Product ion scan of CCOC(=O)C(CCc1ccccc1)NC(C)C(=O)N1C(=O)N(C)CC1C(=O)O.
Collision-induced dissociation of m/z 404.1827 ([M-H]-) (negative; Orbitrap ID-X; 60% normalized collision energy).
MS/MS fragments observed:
41.9981;0.48 = CNO-
55.0184;0.14 = C3H3O-
82.0292;0.10 = C4H4NO-
84.0449;0.23 = C4H6NO-
91.0547;0.90 = C7H7-
97.0401;0.25 = C4H5N2O-
98.0605;0.13 = C5H8NO-
99.0558;1.00 = C4H7N2O-
100.0398;0.18 = C4H6NO2-
125.0713;0.15 = C6H9N2O-
143.0454;0.76 = C5H7N2O3-
213.1024;0.16 = C13H13N2O-
